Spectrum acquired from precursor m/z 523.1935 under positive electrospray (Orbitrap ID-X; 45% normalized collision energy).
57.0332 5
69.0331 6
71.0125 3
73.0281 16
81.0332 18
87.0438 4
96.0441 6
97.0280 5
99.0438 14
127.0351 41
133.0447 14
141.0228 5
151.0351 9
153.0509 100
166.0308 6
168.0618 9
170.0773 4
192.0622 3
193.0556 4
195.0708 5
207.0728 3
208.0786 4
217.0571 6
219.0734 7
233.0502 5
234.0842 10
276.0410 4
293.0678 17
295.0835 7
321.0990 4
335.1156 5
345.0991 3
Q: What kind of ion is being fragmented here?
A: [M+H]+
Q: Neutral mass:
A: 522.1861
Q: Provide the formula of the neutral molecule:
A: C23H28F2N6O4S
Q: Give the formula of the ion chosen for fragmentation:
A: C23H29F2N6O4S+
Q: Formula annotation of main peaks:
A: 153.0509 C9H7F2+; 127.0351 C7H5F2+; 81.0332 C5H5O+
Q: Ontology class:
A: Organoheterocyclic compounds > Triazolopyrimidines
Q: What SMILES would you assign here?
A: CCCSc1nc(NC2CC2c2ccc(F)c(F)c2)c2nnn(C3CC(OCCO)C(O)C3O)c2n1
Q: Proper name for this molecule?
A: Ticagrelor
